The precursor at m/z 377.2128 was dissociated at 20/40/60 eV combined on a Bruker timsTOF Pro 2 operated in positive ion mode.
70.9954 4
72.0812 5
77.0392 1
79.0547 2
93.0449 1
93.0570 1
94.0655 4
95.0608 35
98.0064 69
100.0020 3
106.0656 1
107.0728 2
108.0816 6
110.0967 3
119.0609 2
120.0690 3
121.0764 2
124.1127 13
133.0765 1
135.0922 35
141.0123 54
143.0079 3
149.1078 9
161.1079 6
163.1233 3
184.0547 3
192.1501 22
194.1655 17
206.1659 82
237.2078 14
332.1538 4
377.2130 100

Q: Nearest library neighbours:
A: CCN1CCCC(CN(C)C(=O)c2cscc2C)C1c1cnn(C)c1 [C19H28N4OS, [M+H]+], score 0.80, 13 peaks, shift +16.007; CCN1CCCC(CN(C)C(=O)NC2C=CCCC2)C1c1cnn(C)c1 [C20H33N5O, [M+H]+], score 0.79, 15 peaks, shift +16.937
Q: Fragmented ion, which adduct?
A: [M+H]+
Q: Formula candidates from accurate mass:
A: C18H28N6OS (+2.6 ppm), C20H34F2S2 (-3.9 ppm), C16H30FN4O3P (+4.2 ppm), C23H30F2S (+5.0 ppm), C19H33FO4S (-7.5 ppm); 49 CHNOPSFCl formulas within 10 ppm
Q: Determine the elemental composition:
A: C18H28N6OS
Q: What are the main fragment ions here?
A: 237.2078 C13H25N4+; 206.1659 C12H20N3+; 194.1655 C11H20N3+; 192.1501 C11H18N3+; 141.0123 C5H5N2OS+; 135.0922 C8H11N2+; 98.0064 C4H4NS+; 95.0608 C5H7N2+
Q: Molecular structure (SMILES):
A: CCN1CCCC(CN(C)C(=O)NCc2cscn2)C1c1cnn(C)c1
